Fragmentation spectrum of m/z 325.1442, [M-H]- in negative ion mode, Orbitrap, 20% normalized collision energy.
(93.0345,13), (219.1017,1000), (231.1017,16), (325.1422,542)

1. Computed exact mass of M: 326.1518
2. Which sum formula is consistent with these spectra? C20H22O4
3. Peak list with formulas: 219.1017 C13H15O3-
4. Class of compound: Chalcones and dihydrochalcones
5. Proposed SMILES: CC(C)=CCc1c(O)ccc(C(=O)CCc2ccc(O)cc2)c1O
